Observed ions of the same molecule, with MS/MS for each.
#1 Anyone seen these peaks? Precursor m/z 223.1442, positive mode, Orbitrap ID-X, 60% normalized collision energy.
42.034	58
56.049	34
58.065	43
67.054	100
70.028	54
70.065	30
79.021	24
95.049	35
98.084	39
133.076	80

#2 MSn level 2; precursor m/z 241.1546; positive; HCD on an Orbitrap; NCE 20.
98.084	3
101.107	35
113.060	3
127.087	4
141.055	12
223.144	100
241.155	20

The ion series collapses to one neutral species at 240.1475 from 223.1442 as [M+H-H2O]+; 240.1473 from 241.1546 as [M+H]+.
Question: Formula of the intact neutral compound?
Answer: C12H20N2O3
Question: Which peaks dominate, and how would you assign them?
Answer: from the [M+H]+ precursor, 223.144 C12H19N2O2+, 141.055 C7H9O3+, 127.087 C6H11N2O+, 113.060 C6H9O2+, 101.107 C5H13N2+
Question: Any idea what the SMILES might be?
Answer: CN1CCN(C(=O)C2C(C(=O)O)C2(C)C)CC1
